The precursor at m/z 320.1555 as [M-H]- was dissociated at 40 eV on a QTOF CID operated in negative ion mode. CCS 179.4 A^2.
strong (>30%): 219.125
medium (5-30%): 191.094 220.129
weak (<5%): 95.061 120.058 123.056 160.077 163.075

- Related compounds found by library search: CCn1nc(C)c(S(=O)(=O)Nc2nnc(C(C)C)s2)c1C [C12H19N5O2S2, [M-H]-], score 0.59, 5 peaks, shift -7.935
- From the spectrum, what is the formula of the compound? C15H23N5OS
- Assign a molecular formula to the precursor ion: C15H22N5OS-
- Annotate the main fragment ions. 160.077 C10H10NO-
- Which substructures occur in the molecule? pyrazole
- Which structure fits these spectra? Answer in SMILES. CCn1cc(C2OCCCC2Nc2nc(C(C)C)ns2)cn1
